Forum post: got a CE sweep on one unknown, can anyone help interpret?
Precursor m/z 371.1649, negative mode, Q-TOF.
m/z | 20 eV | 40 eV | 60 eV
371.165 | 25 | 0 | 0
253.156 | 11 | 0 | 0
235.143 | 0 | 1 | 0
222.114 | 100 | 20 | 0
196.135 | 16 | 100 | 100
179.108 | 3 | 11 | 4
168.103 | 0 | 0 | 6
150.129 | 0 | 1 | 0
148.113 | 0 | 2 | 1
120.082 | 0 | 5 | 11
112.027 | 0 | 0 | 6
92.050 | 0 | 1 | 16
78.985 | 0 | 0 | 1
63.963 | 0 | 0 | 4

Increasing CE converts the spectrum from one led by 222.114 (C12H16NO3-) to one led by 196.135 (C11H18NO2-).
ADDUCT	[M-H]-
FORMULA	C17H28N2O5S
SMILES	CN(C(=O)NC(C(=O)O)C(C1CCC1)C1CCC1)C1CCS(=O)(=O)C1
NAME	3,3-dicyclobutyl-2-{[(1,1-dioxo-1lambda6-thiolan-3-yl)(methyl)carbamoyl]amino}propanoic acid
